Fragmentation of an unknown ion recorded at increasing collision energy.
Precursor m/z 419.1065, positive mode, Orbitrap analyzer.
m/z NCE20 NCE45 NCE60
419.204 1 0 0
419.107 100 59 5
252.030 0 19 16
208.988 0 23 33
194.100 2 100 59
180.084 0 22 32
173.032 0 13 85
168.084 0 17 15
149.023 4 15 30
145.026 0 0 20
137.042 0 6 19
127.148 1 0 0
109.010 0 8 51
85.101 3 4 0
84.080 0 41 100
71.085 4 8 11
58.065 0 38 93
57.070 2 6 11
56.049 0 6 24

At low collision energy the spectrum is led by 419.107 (C18H22F3N2O2S2+); at high energy, 84.080 (C5H10N+) takes over.
adduct: [M+H]+
fragments: 252.030 C9H9F3NO2S+, 208.988 C7H4F3O2S+, 194.100 C11H16NS+, 180.084 C10H14NS+, 168.084 C9H14NS+, 149.023 C6H7F2S+, 145.026 C7H4F3+, 137.042 C8H9S+
formula: C18H21F3N2O2S2
smiles: O=S(=O)(NCCN1CCC(c2cccs2)CC1)c1ccc(C(F)(F)F)cc1
